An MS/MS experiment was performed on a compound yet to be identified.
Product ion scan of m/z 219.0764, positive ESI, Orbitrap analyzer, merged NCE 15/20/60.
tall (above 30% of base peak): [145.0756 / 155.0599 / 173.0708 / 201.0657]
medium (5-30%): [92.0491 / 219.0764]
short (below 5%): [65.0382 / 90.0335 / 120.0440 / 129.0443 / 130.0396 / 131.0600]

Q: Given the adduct [M+H]+, what is the neutral mass? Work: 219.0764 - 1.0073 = 218.0691 Da.
Candidate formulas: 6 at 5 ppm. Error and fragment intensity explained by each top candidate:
C11H10N2O3 -0.1 ppm, 98%
C9H12F2N2S +0.9 ppm, 7%
C8H14ClF3O +2.7 ppm, 0%
C7H14F3O2P +3.5 ppm, 0%
C6H11ClN6O +3.8 ppm, 6%
With C11H10N2O3, the peak at m/z 201.0657 becomes C11H9N2O2+; with C9H12F2N2S it stays unassigned.
The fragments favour C11H10N2O3 (-0.1 ppm; RDBE 8).
Formulas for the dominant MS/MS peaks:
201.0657 C11H9N2O2+, loss of water (H2O)
173.0708 C10H9N2O+, loss of formic acid (or H2O + CO) (CH2O2)
155.0599 C10H7N2+, loss of CH4O3
145.0756 C9H9N2+, loss of C2H2O3
131.0600 C8H7N2+, loss of C3H4O3
129.0443 C8H5N2+, loss of C3H6O3
Fragment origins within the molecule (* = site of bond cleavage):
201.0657 *C(=O)CCc1nc2ccccc2[nH]c1=O
173.0708 *CCc1nc2ccccc2[nH]c1=O
Taken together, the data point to O=C(O)CCc1nc2ccccc2[nH]c1=O (C11H10N2O3).
